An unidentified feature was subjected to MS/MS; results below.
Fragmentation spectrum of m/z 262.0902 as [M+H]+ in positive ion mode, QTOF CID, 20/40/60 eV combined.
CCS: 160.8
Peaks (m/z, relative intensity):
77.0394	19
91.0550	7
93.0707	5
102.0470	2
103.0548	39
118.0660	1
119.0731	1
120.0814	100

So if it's [M+H]+, the molecule itself is 262.0902 - 1.0073 = 261.0829 Da.
Against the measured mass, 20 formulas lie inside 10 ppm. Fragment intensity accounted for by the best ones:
C12H9F2N5 +1.2 ppm, 100%
C14H15NO2S +2.2 ppm, 100%
C9H10F3N5O -3.1 ppm, 100%
C9H16ClN5S +5.5 ppm, 100%
The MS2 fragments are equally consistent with C14H15NO2S and with C12H9F2N5; C14H15NO2S is the formula (+2.2 ppm, RDBE 8).
Going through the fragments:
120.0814 C8H10N+, loss of C6H6O2S
103.0548 C8H7+, loss of C6H9NO2S
93.0707 C7H9+, loss of C7H7NO2S
91.0550 C7H7+, loss of C7H9NO2S; benzyl/tropylium
77.0394 C6H5+, loss of C8H11NO2S; phenyl
Which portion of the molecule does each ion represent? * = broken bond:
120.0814 *C(CN)c1ccccc1
103.0548 *CC(*)c1ccccc1
93.0707 *C(*)c1ccccc1
91.0550 *C(*)c1ccccc1
Verdict: NCC(c1ccccc1)S(=O)(=O)c1ccccc1 (formula C14H15NO2S).
